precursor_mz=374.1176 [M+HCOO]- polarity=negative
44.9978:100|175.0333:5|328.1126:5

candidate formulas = C9H23N5O4S2 (+0.8 ppm), C17H19N3O2S (-1.2 ppm), C9H21ClFN7OS (-2.1 ppm), C25H15N (-3.2 ppm); 26 CHNOPSFCl formulas within 5 ppm
formula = C17H19N3O2S
fragments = 328.1126 C17H18N3O2S-
groups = amide, methoxy, benzene ring, imidazole, thiazole
smiles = COCCNC(=O)CCc1csc2nc(-c3ccccc3)cn12
instrument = Orbitrap ID-X
collision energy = 20% (normalized)
